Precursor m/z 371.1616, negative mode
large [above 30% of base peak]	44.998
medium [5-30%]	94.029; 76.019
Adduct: [M+HCOO]-
Formula: C19H22N2O3
Fragments: 94.029 C5H4NO-; 76.019 C5H2N-
Smiles: C1COCCC1Oc1ccc(C(=O)NC(C)c2ccccc2)cn1
Name: 6-(oxan-4-yloxy)-N-(1-phenylethyl)pyridine-3-carboxamide
Instrument: Orbitrap ID-X
Collision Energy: NCE 60%
